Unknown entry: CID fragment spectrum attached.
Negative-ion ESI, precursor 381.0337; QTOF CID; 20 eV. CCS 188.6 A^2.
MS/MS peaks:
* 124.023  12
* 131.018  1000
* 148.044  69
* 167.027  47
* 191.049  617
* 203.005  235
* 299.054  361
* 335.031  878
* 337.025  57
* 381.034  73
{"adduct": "[M+HCOO]-", "neutral_mass": "336.0369", "precursor_ion": "C13H18ClN2O5S2-", "fragments": "335.031 C12H16ClN2O3S2-, 299.054 C12H15N2O3S2-, 203.005 C7H8ClN2OS-, 191.049 C6H11N2O3S-, 131.018 C5H7O2S-", "neutral_losses": "CH2O2 (formic acid from the adduct) to 335.031", "formula": "C12H17ClN2O3S2", "rdbe": "5", "groups": "urea, thiophene, aryl chloride", "smiles": "O=C(NCCc1ccc(Cl)s1)NC1CCCS(=O)(=O)C1"}
